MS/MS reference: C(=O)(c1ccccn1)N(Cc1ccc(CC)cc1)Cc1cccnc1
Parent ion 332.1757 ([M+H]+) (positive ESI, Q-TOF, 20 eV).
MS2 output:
332.177   33% | 214.098   8% | 119.087   100% | 91.055   2%
CCS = 181.4
